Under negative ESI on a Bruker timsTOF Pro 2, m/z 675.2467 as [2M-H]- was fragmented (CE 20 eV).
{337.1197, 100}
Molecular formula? C19H18N2O4. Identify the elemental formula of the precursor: C38H35N4O8-. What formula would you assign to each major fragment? 337.1197 C19H17N2O4-.
